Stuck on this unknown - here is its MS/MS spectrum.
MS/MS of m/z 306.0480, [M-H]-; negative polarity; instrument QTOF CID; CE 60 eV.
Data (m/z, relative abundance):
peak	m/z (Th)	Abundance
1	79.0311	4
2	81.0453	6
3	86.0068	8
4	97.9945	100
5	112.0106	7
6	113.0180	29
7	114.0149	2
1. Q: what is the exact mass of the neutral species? 307.0546
2. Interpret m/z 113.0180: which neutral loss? C10H8ClNO
3. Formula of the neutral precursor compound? C14H14ClN3OS
4. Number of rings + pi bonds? 9
5. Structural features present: urea, benzene ring, thiazole, aryl chloride
6. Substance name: 1-(5-chloro-2,3-dihydro-1H-inden-1-yl)-3-(5-methyl-1,3-thiazol-2-yl)urea
7. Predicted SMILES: c1nc(NC(=O)NC2CCc3cc(Cl)ccc32)sc1C
